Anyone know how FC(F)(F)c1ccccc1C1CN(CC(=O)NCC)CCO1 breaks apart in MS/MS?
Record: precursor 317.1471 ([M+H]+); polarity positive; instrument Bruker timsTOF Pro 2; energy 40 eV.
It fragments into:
#mass/charge,intensity,annotation
244.0955,1000,C12H13F3NO+
214.0841,770,C11H11F3N+
148.0568,206,
200.0686,177,C10H9F3N+
198.0534,138,C10H7F3N+
159.0425,102,C8H6F3+
180.0630,89,
153.0519,86,
199.0606,75,C10H8F3N+
194.0781,69,C11H10F2N+
168.0631,68,
174.0920,66,
171.0422,62,C9H6F3+
133.0454,58,
185.0549,50,
166.0481,43,
